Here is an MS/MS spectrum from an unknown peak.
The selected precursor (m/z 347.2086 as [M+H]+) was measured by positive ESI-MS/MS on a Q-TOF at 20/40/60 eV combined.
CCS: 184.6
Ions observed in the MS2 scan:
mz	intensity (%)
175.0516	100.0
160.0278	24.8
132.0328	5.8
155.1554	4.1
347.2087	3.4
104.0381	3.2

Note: [M+H]+ assumed; M = 347.2086 - 1.0073 = 346.2013 Da.
Formula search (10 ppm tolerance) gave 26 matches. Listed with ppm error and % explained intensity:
C13H29F3N4OS -0.3 ppm, 94%
C18H26N4O3 +2.4 ppm, 100%
C13H27ClN8O +4.9 ppm, 98%
C15H27F5N2O -8.8 ppm, 94%
Fragments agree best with C18H26N4O3, which has 8 rings plus double bonds and a +2.4 ppm error.
Main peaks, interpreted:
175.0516 C9H7N2O2+, loss of C9H20N2O
160.0278 C8H4N2O2+, loss of C10H23N2O
155.1554 C9H19N2+, loss of C9H8N2O3
132.0328 C7H4N2O+, loss of C11H23N2O2
104.0381 C6H4N2+, loss of C12H23N2O3
Which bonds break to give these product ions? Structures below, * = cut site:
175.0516 *C(=O)c1cnn2cccc(OC)c12
160.0278 *Oc1cccn2ncc(C(*)=O)c12
155.1554 *N1CCN(CC(*)(C)C)CC1C
132.0328 *Oc1cccn2ncc(*)c12
Confirmed: COc1cccn2ncc(C(=O)N3CCN(CC(C)(C)O)CC3C)c12 (C18H26N4O3).
Stereochemical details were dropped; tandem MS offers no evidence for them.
